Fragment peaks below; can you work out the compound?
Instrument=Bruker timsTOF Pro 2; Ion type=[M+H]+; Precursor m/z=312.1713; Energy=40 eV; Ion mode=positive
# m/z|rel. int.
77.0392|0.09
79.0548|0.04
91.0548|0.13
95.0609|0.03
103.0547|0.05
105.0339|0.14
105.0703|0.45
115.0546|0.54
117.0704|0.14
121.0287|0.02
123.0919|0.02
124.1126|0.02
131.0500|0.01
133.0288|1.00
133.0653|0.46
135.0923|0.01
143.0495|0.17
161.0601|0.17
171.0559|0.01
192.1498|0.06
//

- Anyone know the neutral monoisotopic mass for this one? 311.1634
- Elemental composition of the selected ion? C18H22N3O2+
- Major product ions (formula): 161.0601 C10H9O2+, 143.0495 C10H7O+, 133.0653 C9H9O+, 133.0288 C8H5O2+, 117.0704 C9H9+, 115.0546 C9H7+, 105.0703 C8H9+, 105.0339 C7H5O+
- Give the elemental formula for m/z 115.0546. C9H7+
- What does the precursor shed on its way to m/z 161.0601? C8H13N3
- Diagnostic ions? 105.0339 = benzoyl, 77.0392 = phenyl
- Which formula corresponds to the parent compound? C18H21N3O2
- What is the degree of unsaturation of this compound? 10
- Detected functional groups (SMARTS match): amide; benzene ring; piperidine; imidazole
- Structure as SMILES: O=C(c1ccccc1OC1CC1)N1CCCC(c2ncc[nH]2)C1
- Common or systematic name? 1-(2-cyclopropoxybenzoyl)-3-(1H-imidazol-2-yl)piperidine
